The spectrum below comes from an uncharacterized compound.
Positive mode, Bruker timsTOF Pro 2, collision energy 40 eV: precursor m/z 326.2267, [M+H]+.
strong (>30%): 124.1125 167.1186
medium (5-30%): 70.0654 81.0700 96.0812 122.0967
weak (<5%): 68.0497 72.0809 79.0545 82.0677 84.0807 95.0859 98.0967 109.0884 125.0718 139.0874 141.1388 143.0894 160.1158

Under [M+H]+, neutral M equals 326.2267 - 1.0073 = 325.2194 Da.
Of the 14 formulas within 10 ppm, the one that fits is C17H31N3OS (+2.0 ppm, RDBE 4).
Fragment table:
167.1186 C9H15N2O+, loss of C8H17NS
143.0894 C8H15S+, loss of C9H17N3O
141.1388 C8H17N2+, loss of C9H15NOS
124.1125 C8H14N+, loss of C9H18N2OS
122.0967 C8H12N+, loss of C9H20N2OS
96.0812 C6H10N+, loss of C11H22N2OS
81.0700 C6H9+, loss of C11H23N3OS
72.0809 C4H10N+, loss of C13H22N2OS
70.0654 C4H8N+, loss of C13H24N2OS
The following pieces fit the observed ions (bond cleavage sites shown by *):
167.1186 *C(=O)NC1CCN(C2CC2)CC1
143.0894 *C1CCCC(SCC)C1
141.1388 *NC1CCN(C2CC2)CC1
124.1125 *C1CCN(C2CC2)CC1
Identification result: 1-(1-cyclopropylpiperidin-4-yl)-3-[3-(ethylsulfanyl)cyclohexyl]urea (C17H31N3OS) with SMILES CCSC1CCCC(NC(=O)NC2CCN(C3CC3)CC2)C1.
